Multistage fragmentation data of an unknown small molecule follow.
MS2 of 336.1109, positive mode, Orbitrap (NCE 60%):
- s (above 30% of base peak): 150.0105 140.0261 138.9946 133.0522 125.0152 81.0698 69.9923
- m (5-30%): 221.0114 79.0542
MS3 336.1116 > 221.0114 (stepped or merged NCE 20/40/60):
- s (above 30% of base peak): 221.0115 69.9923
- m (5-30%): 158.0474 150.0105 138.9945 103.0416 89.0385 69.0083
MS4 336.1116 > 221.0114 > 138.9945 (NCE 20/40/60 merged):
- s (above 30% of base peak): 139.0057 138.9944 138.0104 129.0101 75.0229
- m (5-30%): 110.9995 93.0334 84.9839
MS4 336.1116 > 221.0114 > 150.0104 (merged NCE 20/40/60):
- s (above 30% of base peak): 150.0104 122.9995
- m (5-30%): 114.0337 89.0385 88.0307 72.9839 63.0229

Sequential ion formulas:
C16H19ClN3O3+ -(C6H13NO)-> C10H6ClN2O2+ -(C2HNO2)-> C8H5ClN+
adduct	[M+H]+
formula	C16H18ClN3O3
smiles	C1(O)CCC(NC(=O)Nc2cc(-c3cccc(Cl)c3)on2)CC1
